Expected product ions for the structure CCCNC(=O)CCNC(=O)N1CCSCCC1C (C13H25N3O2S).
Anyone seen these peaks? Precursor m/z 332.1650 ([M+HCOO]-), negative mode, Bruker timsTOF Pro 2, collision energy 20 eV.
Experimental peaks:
Dominant (> 30 %) | 130.070 [C6H12NS-] 155.083 [C7H11N2O2-] 286.159 [C13H24N3O2S-]
